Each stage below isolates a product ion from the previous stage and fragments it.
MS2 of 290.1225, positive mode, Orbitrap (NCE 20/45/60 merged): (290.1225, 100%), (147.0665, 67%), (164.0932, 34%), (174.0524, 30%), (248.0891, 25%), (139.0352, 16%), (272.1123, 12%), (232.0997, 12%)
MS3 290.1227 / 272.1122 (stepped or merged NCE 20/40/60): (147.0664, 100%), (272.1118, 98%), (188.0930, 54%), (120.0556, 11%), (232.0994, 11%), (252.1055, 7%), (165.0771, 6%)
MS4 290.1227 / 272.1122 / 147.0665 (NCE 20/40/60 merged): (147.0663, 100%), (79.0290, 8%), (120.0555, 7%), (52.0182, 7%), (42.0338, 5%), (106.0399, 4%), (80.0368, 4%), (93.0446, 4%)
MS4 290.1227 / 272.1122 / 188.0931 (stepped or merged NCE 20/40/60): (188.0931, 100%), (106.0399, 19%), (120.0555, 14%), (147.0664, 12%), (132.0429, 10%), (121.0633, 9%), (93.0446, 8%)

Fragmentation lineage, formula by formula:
C11H15F3N5O+, minus H2O gives C11H13F3N5+, minus C4H6F3N gives C7H7N4+
C11H15F3N5O+, minus H2O gives C11H13F3N5+, minus C2H3F3 gives C9H10N5+
1. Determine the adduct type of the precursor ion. [M+H]+
2. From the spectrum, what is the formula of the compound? C11H14F3N5O
3. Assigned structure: Cc1nc(NC(CO)CC(F)(F)F)c2cnn(C)c2n1
